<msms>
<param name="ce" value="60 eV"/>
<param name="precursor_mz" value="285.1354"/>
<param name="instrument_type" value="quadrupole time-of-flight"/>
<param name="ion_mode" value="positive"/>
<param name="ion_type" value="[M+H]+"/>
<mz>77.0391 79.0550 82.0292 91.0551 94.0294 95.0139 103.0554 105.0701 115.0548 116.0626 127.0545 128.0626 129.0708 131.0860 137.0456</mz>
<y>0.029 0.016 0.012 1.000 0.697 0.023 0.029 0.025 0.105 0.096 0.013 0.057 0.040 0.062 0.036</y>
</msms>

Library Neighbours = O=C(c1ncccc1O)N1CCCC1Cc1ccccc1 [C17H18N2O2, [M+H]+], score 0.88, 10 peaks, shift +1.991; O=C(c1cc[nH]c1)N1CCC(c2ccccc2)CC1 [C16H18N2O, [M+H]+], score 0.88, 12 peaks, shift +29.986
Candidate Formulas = C9H22Cl2N6 (-0.6 ppm), C15H16N4O2 (+2.8 ppm), C8H13FN10O (+8.2 ppm); 26 CHNOPSFCl formulas within 10 ppm
Formula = C15H16N4O2
Precursor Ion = C15H17N4O2+
Diagnostic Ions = 91.0551 = benzyl/tropylium; 77.0391 = phenyl
Groups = alcohol; benzene ring; furan
Name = 1-[5-(furan-2-yl)-2H-1,2,3,4-tetrazol-2-yl]-4-phenylbutan-2-ol
Smiles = c1ccoc1-c1nnn(CC(O)CCc2ccccc2)n1
